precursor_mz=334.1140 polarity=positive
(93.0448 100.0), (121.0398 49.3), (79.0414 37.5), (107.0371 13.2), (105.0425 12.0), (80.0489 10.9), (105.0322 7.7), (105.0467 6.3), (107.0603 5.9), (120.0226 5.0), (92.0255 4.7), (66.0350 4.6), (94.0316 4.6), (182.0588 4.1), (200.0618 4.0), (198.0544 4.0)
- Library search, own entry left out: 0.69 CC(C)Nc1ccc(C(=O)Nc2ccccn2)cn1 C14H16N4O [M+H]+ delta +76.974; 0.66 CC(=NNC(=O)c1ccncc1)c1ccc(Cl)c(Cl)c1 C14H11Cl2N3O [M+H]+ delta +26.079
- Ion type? [M+Na]+
- Give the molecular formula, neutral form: C15H16F3N3O
- What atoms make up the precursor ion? C15H16F3N3NaO+
- What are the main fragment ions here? 182.0588 C12H8NO+, 121.0398 C6H5N2O+, 107.0603 C6H7N2+, 107.0371 C6H5NO+, 93.0448 C5H5N2+, 80.0489 C5H6N+, 79.0414 C5H5N+
- Going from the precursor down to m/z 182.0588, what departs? C3H8F3N2Na
- Functional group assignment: amide; aniline nitrogen; benzene ring; trifluoromethyl
- Deduced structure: CN(C)C(=O)c1ccc(CNc2ccc(C(F)(F)F)cc2)[nH]1
- What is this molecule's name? N,N-dimethyl-5-({[4-(trifluoromethyl)phenyl]amino}methyl)-1H-pyrrole-2-carboxamide
- Which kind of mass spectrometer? Bruker timsTOF Pro 2
- Collision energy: 60 eV
- Collision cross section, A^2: 168.3
